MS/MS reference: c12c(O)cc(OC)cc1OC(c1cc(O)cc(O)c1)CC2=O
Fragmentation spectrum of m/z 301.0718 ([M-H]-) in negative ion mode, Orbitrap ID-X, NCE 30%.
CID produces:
large (> 30 %): 135.0449 [C8H7O2-], 165.0191 [C8H5O4-]
small (≤ 5 %): 109.0292 [C6H5O2-], 301.0718 [C16H13O6-]
